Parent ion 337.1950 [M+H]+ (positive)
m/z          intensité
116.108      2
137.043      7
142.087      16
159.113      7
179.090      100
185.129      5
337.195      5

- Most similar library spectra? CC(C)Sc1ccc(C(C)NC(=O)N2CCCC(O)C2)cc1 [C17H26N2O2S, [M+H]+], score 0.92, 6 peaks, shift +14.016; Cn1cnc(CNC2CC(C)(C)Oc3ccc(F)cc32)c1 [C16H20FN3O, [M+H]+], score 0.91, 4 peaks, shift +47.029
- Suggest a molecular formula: C18H28N2O2S
- Assign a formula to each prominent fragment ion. 185.129 C9H17N2O2+, 179.090 C11H15S+, 159.113 C7H15N2O2+, 142.087 C7H12NO2+, 137.043 C8H9S+
- Unsaturation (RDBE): 6
- Annotated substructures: alcohol; urea; thioether; benzene ring; piperidine
- Deduced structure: O=C(NC(C)c1ccc(SC(C)C)cc1)N1CCC(CO)CC1
- Which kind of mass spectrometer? Bruker timsTOF Pro 2
- Which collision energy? 20 eV
- CCS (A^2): 191.5
